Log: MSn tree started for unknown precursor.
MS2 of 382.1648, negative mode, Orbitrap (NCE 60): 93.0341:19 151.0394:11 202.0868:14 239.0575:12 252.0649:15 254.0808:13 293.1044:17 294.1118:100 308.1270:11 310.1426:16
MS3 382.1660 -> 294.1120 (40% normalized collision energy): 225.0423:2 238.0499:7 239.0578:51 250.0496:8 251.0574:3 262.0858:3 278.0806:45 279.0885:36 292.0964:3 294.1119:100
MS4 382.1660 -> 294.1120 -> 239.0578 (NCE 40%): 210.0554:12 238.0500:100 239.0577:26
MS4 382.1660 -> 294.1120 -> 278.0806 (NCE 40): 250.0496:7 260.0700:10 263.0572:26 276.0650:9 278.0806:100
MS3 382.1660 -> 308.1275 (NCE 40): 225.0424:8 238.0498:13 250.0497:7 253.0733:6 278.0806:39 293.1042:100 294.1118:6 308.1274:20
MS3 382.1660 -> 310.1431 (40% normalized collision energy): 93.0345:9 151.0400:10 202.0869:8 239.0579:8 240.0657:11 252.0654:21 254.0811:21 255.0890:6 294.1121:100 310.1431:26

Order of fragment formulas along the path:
C22H24NO5- -(C4H8O2)-> C18H16NO3- -(C4H7)-> C14H9NO3-
C22H24NO5- -(C4H8O2)-> C18H16NO3- -(CH4)-> C17H12NO3-
C22H24NO5- -(C3H6O2)-> C19H18NO3-
C22H24NO5- -(C3H4O2)-> C19H20NO3-
1. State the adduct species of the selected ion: [M-H]-
2. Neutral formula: C22H25NO5
3. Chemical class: Quinolines and derivatives / Phenylquinolines
4. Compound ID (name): peniprequinolone
5. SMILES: CC(C)=CCc1ccc2c(c1O)C(O)(c1ccc(OC)cc1)C(OC)C(=O)N2
6. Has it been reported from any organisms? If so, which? Penicillium simplicissimum, Penicillium janczewskii, Penicillium aurantiogriseum, Geosmithia namyslowskii
